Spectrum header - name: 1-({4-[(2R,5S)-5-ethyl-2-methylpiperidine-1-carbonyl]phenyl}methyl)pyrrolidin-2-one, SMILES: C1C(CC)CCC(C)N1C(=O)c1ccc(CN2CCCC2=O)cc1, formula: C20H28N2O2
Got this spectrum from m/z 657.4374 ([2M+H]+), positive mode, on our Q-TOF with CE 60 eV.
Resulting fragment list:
**MAJOR [30-100%]** 202.0870 [C12H12NO2+]; 329.2226 [C20H29N2O2+]
**MODERATE [5-30%]** 216.1752 [C15H22N+]; 244.1703 [C16H22NO+]
**MINOR [0-5%]** 91.0554 [C7H7+]; 98.0608 [C5H8NO+]; 126.1286 [C8H16N+]
CCS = 255.5
